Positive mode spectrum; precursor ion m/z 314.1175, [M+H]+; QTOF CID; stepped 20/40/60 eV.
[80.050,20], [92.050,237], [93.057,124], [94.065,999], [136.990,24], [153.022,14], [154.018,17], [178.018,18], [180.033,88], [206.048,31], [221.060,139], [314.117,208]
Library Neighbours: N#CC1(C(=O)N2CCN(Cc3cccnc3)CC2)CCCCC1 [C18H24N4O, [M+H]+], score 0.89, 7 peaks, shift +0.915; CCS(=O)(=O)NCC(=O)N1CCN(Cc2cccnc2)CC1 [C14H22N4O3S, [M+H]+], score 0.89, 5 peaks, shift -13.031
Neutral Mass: 313.1094
Formula: C16H16ClN5
Smiles: c1(Cl)cc(C#N)cnc1N1CCN(Cc2cccnc2)CC1
